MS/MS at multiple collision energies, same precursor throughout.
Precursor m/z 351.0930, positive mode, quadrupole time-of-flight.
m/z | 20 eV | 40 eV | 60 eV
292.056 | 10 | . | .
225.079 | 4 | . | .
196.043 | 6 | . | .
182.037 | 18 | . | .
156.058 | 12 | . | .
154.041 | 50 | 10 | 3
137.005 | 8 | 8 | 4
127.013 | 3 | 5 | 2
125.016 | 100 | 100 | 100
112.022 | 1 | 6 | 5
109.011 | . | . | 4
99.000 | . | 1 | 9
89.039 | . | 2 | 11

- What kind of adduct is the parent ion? [M+H]+
- Assign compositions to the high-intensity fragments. 182.037 C9H9ClNO+, 156.058 C8H11ClN+, 154.041 C8H9ClN+, 125.016 C7H6Cl+, 89.039 C7H5+
- Molecular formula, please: C17H19ClN2O2S
- Can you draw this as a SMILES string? CC(=O)NC(CC(=O)N(C)Cc1cccc(Cl)c1)c1cccs1
